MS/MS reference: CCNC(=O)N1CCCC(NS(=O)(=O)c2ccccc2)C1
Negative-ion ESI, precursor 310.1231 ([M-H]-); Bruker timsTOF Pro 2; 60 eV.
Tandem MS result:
major:
92.0511 [C6H6N-], 156.0126 [C6H6NO2S-], 141.0015 [C6H5O2S-]
moderate:
239.0864 [C11H15N2O2S-], 93.0350 [C6H5O-], 63.9627 [O2S-], 163.0546 [C5H11N2O2S-], 145.0442 [C5H9N2OS-], 118.0662, 77.0396 [C6H5-], 79.9807 [H2NO2S-]
minor:
64.9706 [HO2S-], 78.9734 [HNO2S-], 145.0769, 123.9966, 173.1095
